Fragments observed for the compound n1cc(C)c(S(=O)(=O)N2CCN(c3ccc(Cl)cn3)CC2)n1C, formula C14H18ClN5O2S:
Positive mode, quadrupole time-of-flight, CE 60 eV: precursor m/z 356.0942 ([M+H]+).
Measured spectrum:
[93.045,6%][C5H5N2+] [111.996,28%][C5H3ClN+] [114.011,11%][C5H5ClN+] [128.014,8%] [129.022,100%][C5H6ClN2+] [141.022,17%][C6H6ClN2+] [153.022,12%][C7H6ClN2+] [155.038,24%] [167.038,7%][C8H8ClN2+]
